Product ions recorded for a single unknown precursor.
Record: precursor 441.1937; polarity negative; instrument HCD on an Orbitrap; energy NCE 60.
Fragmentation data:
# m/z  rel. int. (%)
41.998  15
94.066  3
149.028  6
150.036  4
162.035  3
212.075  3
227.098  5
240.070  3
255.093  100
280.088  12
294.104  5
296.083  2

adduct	[M-H]-
formula	C23H27FN4O4
smiles	Cc1[nH]c(C=C2C(=O)Nc3ccc(F)cc32)c(C)c1C(=O)NCC(O)CN1CCOCC1
